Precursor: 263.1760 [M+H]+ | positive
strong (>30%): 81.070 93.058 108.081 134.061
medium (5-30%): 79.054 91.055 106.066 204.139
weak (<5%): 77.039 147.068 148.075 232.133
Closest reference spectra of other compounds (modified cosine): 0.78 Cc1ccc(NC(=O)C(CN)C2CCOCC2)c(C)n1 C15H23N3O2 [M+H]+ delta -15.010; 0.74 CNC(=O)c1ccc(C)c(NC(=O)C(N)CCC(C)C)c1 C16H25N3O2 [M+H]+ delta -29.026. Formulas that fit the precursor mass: C15H22N2O2 (+2.3 ppm), C14H27ClO2 (-4.7 ppm), C10H23ClN6 (+5.5 ppm); 7 CHNOPSFCl formulas within 10 ppm. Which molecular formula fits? C15H22N2O2. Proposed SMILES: CNC(=O)c1cccc(NC(=O)CCC(C)C)c1C. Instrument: Bruker timsTOF Pro 2. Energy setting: 40 eV. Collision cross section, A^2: 171.4.
